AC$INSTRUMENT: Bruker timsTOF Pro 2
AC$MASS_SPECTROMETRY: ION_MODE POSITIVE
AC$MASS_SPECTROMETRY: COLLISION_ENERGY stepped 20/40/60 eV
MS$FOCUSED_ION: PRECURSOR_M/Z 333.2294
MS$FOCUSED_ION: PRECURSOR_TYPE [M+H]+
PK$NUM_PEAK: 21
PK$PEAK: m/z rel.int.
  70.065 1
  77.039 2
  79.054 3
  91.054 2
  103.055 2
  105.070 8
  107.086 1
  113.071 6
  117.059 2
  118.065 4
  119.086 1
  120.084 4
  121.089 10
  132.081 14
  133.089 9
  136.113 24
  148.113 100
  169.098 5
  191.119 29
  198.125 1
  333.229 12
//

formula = C18H28N4O2
groups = amide, aniline nitrogen, urea, benzene ring, pyrrolidine
smiles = CCC(=O)N1CCC(NC(=O)NCc2ccc(C)cc2N(C)C)C1
